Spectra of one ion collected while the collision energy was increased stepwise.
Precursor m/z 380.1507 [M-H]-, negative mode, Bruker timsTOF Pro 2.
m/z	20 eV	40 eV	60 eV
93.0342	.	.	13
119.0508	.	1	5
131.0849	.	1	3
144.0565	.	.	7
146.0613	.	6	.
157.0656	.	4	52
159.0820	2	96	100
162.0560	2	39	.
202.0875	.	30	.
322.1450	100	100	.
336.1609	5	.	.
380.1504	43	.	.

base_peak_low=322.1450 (C20H20NO3-); base_peak_high=159.0820 (C11H11O-)
1. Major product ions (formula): 322.1450 C20H20NO3-; 202.0875 C12H12NO2-; 162.0560 C9H8NO2-; 159.0820 C11H11O-; 157.0656 C11H9O-; 93.0342 C6H5O-
2. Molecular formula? C22H23NO5
3. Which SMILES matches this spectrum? C(=O)(O)COc1ccc(CCNC(=O)c2oc3c(C)ccc(C)c3c2C)cc1
4. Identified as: 2-(4-{2-[(3,4,7-trimethyl-1-benzofuran-2-yl)formamido]ethyl}phenoxy)acetic acid
